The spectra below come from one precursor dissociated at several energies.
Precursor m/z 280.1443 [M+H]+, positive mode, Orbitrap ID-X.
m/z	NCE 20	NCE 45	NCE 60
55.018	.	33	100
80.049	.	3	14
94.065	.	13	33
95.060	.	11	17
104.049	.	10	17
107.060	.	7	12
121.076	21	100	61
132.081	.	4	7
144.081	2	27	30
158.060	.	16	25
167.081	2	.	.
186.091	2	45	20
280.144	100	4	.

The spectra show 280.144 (C17H18N3O+) as the strongest signal at low energy, with 55.018 (C3H3O+) taking its place at high energy.
{"fragments": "186.091 C12H12NO+; 158.060 C10H8NO+; 144.081 C10H10N+; 121.076 C7H9N2+; 107.060 C6H7N2+; 104.049 C7H6N+; 95.060 C5H7N2+; 94.065 C6H8N+", "formula": "C17H17N3O", "class": "Organoheterocyclic compounds > Indoles and derivatives > N-alkylindoles", "smiles": "Cn1cc(C(=O)C2CCc3nc[nH]c3C2)c2ccccc21", "name": "Ramosetron"}
